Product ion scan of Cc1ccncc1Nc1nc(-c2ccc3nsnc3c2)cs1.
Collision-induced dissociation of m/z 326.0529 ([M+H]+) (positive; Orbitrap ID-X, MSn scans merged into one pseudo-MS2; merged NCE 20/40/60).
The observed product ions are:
* 79.0415(65)
* 80.0493(39)
* 93.0571(53)
* 104.0493(46)
* 105.0446(57)
* 106.0524(40)
* 107.0602(36)
* 122.0057(39)
* 131.0602(173)
* 132.0680(228)
* 132.9979(46)
* 133.0633(225)
* 134.0711(170)
* 149.0167(72)
* 160.0088(39)
* 164.9701(49)
* 191.9809(265)
* 192.9887(224)
* 292.0654(81)
* 326.0525(999)
